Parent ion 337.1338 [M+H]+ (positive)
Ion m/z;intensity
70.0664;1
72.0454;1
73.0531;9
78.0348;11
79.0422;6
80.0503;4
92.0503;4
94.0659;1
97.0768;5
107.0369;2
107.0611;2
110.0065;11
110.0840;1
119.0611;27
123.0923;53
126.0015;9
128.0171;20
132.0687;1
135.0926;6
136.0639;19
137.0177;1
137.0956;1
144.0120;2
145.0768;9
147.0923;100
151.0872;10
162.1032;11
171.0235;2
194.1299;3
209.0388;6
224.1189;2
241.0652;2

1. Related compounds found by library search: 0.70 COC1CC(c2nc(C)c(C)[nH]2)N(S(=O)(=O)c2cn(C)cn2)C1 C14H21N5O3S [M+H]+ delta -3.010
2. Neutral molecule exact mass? 336.1256
3. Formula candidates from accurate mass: C15H20N4O3S (+2.7 ppm), C13H22F2N4S2 (+3.4 ppm), C9H21N8O2PS (+5.8 ppm), C20H20N2OS (-9.3 ppm); 65 CHNOPSFCl formulas within 10 ppm
4. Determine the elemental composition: C15H20N4O3S
5. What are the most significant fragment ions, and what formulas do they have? 147.0923 C9H11N2+; 123.0923 C7H11N2+; 119.0611 C7H7N2+
6. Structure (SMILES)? COC1CC(c2nc(C)c(C)[nH]2)N(S(=O)(=O)c2ccccn2)C1
7. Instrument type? Bruker timsTOF Pro 2
8. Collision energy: 40 eV
9. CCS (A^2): 173.1
